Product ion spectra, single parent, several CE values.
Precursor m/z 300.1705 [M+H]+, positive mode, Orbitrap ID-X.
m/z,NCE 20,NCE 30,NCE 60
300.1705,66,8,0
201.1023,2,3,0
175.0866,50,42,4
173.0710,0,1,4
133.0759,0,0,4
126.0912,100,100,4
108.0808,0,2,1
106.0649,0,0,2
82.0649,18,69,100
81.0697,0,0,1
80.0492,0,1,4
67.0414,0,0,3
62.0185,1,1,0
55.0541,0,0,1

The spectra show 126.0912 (C7H12NO+) as the strongest signal at low energy, with 82.0649 (C5H8N+) taking its place at high energy.
{"fragments": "175.0866 C10H11N2O+, 126.0912 C7H12NO+, 82.0649 C5H8N+", "formula": "C17H21N3O2", "smiles": "Cc1ncc(-c2ccc(NC(=O)CCC3CCNC3)cc2)o1"}
